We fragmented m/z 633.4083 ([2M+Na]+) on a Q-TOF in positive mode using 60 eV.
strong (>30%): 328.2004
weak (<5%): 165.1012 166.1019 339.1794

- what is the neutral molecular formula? C17H27N3O2
- Exercise: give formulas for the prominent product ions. 328.2004 C17H27N3NaO2+
- Which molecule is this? N,N-diethyl-2-{[(oxolan-2-yl)methyl][(pyridin-3-yl)methyl]amino}acetamide
- Structure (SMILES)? CCN(CC)C(=O)CN(Cc1cccnc1)CC1CCCO1
